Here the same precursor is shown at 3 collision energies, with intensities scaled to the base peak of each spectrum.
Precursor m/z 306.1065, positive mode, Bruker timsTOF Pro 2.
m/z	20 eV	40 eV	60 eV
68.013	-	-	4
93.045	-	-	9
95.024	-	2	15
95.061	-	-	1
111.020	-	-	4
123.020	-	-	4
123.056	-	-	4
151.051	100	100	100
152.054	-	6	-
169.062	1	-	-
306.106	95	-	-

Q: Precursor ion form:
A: [M+H]+
Q: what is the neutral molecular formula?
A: C12H14F3N3O3
Q: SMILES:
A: COC1(C(F)(F)F)CN(C(=O)c2cc3n(n2)CCCO3)C1
